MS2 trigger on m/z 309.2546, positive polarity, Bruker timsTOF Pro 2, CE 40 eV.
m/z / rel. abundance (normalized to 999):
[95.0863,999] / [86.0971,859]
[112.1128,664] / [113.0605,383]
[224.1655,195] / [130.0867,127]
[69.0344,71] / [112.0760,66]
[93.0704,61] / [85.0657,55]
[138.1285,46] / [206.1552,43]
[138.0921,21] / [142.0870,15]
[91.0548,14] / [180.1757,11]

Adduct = [M+H]+
Neutral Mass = 308.2464
Precursor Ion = C18H33N2O2+
Formula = C18H32N2O2
Rdbe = 4
Groups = amide; tertiary amine; piperidine
Smiles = CC1OCCC1C(=O)NCC1(N2CCCCC2)CCCCC1
